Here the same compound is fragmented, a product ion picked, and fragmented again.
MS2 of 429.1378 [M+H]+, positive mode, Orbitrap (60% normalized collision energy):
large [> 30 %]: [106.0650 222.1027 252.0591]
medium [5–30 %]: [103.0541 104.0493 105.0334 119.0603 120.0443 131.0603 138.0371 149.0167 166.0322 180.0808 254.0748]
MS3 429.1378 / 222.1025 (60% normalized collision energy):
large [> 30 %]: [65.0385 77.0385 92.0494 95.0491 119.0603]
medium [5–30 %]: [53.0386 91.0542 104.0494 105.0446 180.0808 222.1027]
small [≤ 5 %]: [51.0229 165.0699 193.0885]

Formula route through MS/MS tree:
C24H21N4O2S+, minus C10H9NO2S gives C14H12N3+
formula: C24H20N4O2S
smiles: CC(=O)Nc1ccc(C(=O)CSc2nnc(-c3ccccc3)n2-c2ccccc2)cc1
name: N-(4-{[(4,5-diphenyl-4H-1,2,4-triazol-3-yl)sulfanyl]acetyl}phenyl)acetamide
